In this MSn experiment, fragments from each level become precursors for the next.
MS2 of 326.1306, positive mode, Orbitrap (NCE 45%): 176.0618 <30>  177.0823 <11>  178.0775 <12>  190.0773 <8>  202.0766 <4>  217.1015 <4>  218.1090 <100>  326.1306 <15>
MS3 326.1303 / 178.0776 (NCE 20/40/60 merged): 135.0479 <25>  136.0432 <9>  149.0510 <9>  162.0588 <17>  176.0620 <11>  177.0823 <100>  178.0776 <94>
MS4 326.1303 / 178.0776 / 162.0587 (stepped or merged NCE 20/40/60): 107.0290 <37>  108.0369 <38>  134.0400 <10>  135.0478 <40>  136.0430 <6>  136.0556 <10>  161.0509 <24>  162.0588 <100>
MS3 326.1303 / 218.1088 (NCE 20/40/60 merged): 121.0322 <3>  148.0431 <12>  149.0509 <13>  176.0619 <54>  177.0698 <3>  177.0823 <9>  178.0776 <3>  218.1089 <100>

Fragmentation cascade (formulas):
C18H17FN3O2+, minus C9H8O2 gives C9H9FN3+, minus H2N gives C9H7FN2+
C18H17FN3O2+, minus C6H4O2 gives C12H13FN3+
Adduct	[M+H]+
Formula	C18H16FN3O2
Smiles	CN(CC1COc2ccccc2O1)c1ncnc2ccc(F)cc12
